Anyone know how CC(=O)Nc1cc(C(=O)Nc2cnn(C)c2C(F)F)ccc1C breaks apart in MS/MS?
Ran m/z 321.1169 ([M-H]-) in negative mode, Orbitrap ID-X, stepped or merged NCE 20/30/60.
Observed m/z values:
- s (> 30 %): 173.0715 [C10H9N2O-] / 239.0931 [C13H11N4O-] / 253.1090 [C14H13N4O-] / 281.1042 [C15H13N4O2-] / 301.1104 [C15H14FN4O2-] / 321.1168 [C15H15F2N4O2-]
- m (5–30 %): 131.0610 [C8H7N2-] / 226.0980 [C13H12N3O-] / 265.0724 [C14H9N4O2-] / 266.0804 [C14H10N4O2-] / 280.0963
